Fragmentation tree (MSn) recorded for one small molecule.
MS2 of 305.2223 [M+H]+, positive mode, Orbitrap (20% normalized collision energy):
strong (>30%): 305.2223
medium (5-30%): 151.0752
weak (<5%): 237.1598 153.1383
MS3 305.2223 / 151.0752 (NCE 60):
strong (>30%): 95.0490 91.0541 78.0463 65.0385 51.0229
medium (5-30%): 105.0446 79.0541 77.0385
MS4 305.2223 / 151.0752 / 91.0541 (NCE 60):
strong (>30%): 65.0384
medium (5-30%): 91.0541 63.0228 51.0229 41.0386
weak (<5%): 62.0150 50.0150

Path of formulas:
C18H29N2O2+, minus C9H18N2 gives C9H11O2+, minus C2H4O2 gives C7H7+
Q: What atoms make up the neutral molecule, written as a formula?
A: C18H28N2O2
Q: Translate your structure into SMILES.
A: COc1cc(CN2CCN(C3CCCC3)CC2)cc(OC)c1
